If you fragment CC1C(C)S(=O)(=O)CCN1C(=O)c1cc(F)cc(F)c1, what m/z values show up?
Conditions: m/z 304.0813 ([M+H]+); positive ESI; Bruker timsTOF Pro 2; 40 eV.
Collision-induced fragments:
(141.0151 1.000) C7H3F2O+
(113.0196 0.210) C6H3F2+
(82.0654 0.053) C5H8N+
(113.0229 0.053)
CCS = 161.6
